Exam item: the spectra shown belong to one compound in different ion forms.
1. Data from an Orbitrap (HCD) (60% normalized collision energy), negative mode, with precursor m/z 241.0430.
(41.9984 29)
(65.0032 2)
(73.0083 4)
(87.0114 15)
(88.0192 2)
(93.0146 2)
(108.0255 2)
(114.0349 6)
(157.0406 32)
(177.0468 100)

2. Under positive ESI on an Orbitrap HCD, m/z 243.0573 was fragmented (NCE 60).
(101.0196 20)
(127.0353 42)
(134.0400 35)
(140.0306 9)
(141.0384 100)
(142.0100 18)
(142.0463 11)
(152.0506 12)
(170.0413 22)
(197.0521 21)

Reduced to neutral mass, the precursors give 242.0503 from 241.0430 as [M-H]-; 242.0500 from 243.0573 as [M+H]+.
1. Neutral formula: C10H8F2N2O3
2. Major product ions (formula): from the [M-H]- precursor, 177.0468 C9H6FN2O-; 157.0406 C9H5N2O-; 41.9984 CNO-
3. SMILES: O=C(O)c1cc(N2CCNC2=O)c(F)cc1F
